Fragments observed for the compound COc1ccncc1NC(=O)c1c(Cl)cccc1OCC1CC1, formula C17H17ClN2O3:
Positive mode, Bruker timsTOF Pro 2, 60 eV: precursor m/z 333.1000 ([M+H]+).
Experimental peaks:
over 30%: 95.0606 110.0478 123.0556 125.0712 136.0271 151.0506
5 to 30%: 79.0420 83.0367 95.0368 107.0371 108.0320 154.9899
